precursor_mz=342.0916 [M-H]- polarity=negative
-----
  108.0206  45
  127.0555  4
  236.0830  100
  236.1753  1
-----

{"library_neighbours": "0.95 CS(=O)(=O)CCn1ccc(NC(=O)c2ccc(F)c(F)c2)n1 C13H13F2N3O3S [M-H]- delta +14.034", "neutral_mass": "343.0991", "formula": "C17H17N3O3S", "groups": "amide, sulfone, benzene ring, pyrazole", "smiles": "CS(=O)(=O)CCn1ccc(NC(=O)c2ccc3ccccc3c2)n1", "instrument": "Bruker timsTOF Pro 2", "collision_energy": "20/40/60 eV combined", "ccs": "187.5"}
